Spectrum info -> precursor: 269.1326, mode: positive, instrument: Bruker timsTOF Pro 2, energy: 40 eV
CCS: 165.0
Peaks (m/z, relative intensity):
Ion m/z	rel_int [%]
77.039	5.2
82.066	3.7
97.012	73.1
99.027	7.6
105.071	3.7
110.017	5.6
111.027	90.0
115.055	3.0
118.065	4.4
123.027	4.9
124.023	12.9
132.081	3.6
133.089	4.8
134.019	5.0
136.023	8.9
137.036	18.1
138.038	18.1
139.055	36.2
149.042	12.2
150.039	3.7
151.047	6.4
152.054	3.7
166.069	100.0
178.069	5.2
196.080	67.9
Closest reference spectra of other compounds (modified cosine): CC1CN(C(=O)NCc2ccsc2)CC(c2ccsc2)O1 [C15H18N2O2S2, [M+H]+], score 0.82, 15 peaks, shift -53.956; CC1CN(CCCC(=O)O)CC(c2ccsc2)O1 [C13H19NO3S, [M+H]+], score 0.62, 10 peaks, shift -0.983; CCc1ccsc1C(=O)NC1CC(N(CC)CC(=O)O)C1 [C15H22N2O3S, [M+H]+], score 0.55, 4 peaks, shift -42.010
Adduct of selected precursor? [M+H]+
Exact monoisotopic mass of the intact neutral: 268.1245
Anyone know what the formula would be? C13H20N2O2S
What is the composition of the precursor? C13H21N2O2S+
Label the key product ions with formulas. 196.080 C10H14NOS+; 166.069 C9H12NS+; 149.042 C9H9S+; 138.038 C7H8NS+; 136.023 C7H6NS+; 124.023 C6H6NS+; 111.027 C6H7S+; 97.012 C5H5S+
Compute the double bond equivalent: 5
Canonical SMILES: CNC(=O)CCN1CC(C)OC(c2ccsc2)C1
